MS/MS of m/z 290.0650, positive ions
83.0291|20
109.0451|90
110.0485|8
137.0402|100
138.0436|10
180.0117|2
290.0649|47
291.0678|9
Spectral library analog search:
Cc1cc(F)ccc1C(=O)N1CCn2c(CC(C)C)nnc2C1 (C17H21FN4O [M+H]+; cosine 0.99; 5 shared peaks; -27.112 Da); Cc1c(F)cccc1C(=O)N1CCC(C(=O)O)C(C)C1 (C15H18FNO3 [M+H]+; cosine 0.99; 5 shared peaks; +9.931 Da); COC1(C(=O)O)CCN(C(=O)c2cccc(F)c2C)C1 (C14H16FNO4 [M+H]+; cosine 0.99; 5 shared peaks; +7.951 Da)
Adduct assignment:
[M+H-NH3]+
Possible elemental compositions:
C13H9F3N6 (+0.6 ppm), C15H15FN2O2S (+1.5 ppm), C17H16ClFO2 (+6.5 ppm), C15H10N6O2 (-7.4 ppm); 60 CHNOPSFCl formulas within 10 ppm
Q: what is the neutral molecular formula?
C15H15FN2O2S
Signature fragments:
109.0451 = fluorobenzyl
Sum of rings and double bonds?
9
Structural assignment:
Cc1ccc(F)cc1C(=O)Nc1sc(C)c(C)c1C(N)=O
Instrument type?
Bruker timsTOF Pro 2
Which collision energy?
20/40/60 eV combined
Collision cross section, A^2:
161.8
